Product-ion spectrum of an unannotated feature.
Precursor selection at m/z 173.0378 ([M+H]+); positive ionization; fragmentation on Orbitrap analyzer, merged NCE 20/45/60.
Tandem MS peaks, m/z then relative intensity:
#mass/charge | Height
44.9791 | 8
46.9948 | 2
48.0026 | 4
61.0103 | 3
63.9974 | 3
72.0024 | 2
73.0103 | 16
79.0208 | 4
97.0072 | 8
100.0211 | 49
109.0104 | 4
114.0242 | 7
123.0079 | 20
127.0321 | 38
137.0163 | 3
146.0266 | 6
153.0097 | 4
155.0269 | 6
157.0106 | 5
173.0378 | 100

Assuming [M+H]+, subtracting the adduct gives 173.0378 - 1.0073 = 172.0305 Da for the neutral.
Exam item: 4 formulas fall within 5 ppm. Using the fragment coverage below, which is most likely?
C6H8N2O2S -0.7 ppm, 81%
C5H10ClFO3 +1.6 ppm, 23%
C4H10FO4P +2.6 ppm, 8%
Discriminating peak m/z 100.0211: C6H8N2O2S explains as C4H6NS+; C5H10ClFO3 has no candidate.
Consensus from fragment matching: C6H8N2O2S (-0.7 ppm error, RDBE 4).
Top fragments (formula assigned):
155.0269 C6H7N2OS+, loss of water (H2O)
127.0321 C5H7N2S+, loss of formic acid (or H2O + CO) (CH2O2)
114.0242 C4H6N2S+, loss of C2H3O2
100.0211 C4H6NS+, loss of C2H3NO2
Candidate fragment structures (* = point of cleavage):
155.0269 *C(=O)CNc1nc(C)cs1
127.0321 *CNc1nc(C)cs1
114.0242 *Nc1nc(C)cs1
100.0211 *c1nc(C)cs1
Assigned: 2-[(4-methyl-1,3-thiazol-2-yl)amino]acetic acid / C6H8N2O2S / Cc1csc(NCC(=O)O)n1
